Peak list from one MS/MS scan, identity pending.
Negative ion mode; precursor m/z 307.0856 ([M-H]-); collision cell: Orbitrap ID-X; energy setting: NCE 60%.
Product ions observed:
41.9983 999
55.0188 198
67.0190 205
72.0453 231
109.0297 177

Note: [M-H]- assumed; M = 307.0856 + 1.0073 = 308.0929 Da.
Tolerance 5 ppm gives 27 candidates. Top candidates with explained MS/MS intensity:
C15H17ClN2O3 +0.3 ppm, 100%
C14H17N2O4P +0.9 ppm, 100%
C10H14F2N4O5 -1.1 ppm, 100%
C13H13FN4O4 +2.6 ppm, 100%
Equally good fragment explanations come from C15H17ClN2O3 and C14H17N2O4P. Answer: C15H17ClN2O3, with +0.3 ppm error and RDBE 8.
Main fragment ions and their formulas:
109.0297 C6H5O2-, loss of C9H11ClN2O
72.0453 C3H6NO-, loss of C12H10ClNO2
67.0190 C4H3O-, loss of C11H13ClN2O2
55.0188 C3H3O-, loss of C12H13ClN2O2
41.9983 CNO-, loss of C14H16ClNO2; cyanate
Assigned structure c1cc(Cl)ccc1CNC(=O)NCCC(O)c1ccco1; molecular formula C15H17ClN2O3.
